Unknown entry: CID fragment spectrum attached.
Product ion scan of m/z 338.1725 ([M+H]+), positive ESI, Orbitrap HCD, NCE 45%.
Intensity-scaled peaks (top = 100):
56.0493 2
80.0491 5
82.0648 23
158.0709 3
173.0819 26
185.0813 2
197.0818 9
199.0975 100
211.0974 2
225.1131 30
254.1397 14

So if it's [M+H]+, the molecule itself is 338.1725 - 1.0073 = 337.1652 Da.
Against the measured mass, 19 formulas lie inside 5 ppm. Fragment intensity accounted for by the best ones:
C17H19N7O +0.3 ppm, 100%
C13H24FN3O6 +0.9 ppm, 87%
C14H28FN3OS2 -1.7 ppm, 82%
C14H20FN7O2 -3.0 ppm, 74%
C16H23F4NO2 -3.8 ppm, 93%
Flag: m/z 254.1397 has no C16H23F4NO2-derived formula; C17H19N7O gives C14H16N5+.
On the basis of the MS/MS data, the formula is C17H19N7O (+0.3 ppm; 12 rings and double bonds).
Given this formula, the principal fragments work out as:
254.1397 C14H16N5+, loss of C3H4N2O
225.1131 C13H13N4+, loss of C4H7N3O
199.0975 C11H11N4+, loss of C6H9N3O
197.0818 C11H9N4+, loss of C6H11N3O
173.0819 C9H9N4+, loss of C8H11N3O
82.0648 C5H8N+, loss of C12H12N6O
80.0491 C5H6N+, loss of C12H14N6O
Bond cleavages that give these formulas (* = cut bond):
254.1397 *CN1CCN(c2ccc(-c3ccccn3)nn2)CC1
225.1131 *CCN(CC*)c1ccc(-c2ccccn2)nn1
80.0491 *c1ccccn1
Result: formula C17H19N7O, SMILES n1nc(-c2ccccn2)ccc1N1CCN(Cc2nc(C)no2)CC1
